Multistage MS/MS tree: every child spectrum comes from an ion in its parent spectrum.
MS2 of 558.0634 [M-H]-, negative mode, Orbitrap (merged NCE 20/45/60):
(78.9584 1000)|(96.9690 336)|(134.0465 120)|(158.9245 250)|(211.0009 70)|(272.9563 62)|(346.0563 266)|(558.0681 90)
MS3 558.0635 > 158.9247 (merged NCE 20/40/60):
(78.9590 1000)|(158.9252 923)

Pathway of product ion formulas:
C15H22N5O14P2- -(C15H21N5O8)-> HO6P2-
{"formula": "C15H23N5O14P2", "smiles": "Nc1ncnc2c1ncn2C1OC(COP(=O)(O)OP(=O)(O)OCC(O)C(O)C(O)C=O)C(O)C1O", "name": "Adenosine 5'-diphosphoribose"}
